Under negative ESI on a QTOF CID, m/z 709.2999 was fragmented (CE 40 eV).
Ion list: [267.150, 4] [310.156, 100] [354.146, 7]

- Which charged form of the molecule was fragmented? [2M-H]-
- Give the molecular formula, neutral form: C19H21N3O4
- Formula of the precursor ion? C38H41N6O8-
- What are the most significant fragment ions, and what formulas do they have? 354.146 C19H20N3O4-, 310.156 C18H20N3O2-
- Annotation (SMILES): CN(C(=O)c1ccncc1)c1ccc(CNC(=O)C(C)(C)C(=O)O)cc1
- Compound: 2,2-dimethyl-2-({[4-(N-methylpyridine-4-amido)phenyl]methyl}carbamoyl)acetic acid
